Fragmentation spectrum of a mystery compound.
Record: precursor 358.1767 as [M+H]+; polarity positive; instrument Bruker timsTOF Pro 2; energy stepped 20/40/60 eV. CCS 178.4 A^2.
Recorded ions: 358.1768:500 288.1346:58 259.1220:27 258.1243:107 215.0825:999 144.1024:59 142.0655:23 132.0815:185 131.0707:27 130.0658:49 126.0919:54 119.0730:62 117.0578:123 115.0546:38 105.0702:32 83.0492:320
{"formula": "C19H23N3O4", "smiles": "C1N(C(=O)c2nn(-c3ccccc3CC)cc2O)CCOC12CCOC2", "name": "3-{2,6-dioxa-9-azaspiro[4.5]decane-9-carbonyl}-1-(2-ethylphenyl)-1H-pyrazol-4-ol"}
